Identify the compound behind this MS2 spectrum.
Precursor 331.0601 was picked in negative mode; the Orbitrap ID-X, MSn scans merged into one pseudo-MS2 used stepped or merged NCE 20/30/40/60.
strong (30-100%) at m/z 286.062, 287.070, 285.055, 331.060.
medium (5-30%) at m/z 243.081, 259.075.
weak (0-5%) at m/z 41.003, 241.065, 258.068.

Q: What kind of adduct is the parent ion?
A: [M-H]-
Q: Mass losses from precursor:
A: CO2 (carbon dioxide) to 287.070; CH2O2 (formic acid (or H2O + CO)) to 285.055
Q: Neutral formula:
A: C20H12O5
Q: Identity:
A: fluorescein
Q: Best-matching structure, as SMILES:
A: O=C1OC2(c3ccc(O)cc3Oc3cc(O)ccc32)c2ccccc21
